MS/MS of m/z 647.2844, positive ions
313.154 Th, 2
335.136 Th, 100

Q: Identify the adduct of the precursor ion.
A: [2M+Na]+
Q: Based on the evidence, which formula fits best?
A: C18H20N2O3
Q: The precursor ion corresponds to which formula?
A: C36H40N4NaO6+
Q: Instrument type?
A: Bruker timsTOF Pro 2
Q: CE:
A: stepped 20/40/60 eV
Q: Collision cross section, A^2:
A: 233.6
